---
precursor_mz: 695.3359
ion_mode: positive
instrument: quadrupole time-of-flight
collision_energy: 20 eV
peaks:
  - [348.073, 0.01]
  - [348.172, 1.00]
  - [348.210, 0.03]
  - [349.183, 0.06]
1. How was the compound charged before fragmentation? [2M+H]+
2. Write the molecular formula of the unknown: C21H21N3O2
3. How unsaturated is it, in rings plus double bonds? 13
